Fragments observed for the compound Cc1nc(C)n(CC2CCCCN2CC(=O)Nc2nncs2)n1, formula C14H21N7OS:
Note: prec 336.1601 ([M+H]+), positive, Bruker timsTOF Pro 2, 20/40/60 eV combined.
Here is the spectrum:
Peak m/z	height [%]	Annotation
81.0712	2	C6H9+
82.0662	6	C5H8N+
83.0866	2	C6H11+
98.0973	4	C6H12N+
110.0975	44	C7H12N+
114.0129	4	C3H4N3S+
126.0923	5	C7H12NO+
138.0925	30	C8H12NO+
207.1613	22	C11H19N4+
211.1027	5	C9H15N4S+
239.0968	100	C10H15N4OS+
336.1608	47	C14H22N7OS+
Ion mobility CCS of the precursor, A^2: 174.7
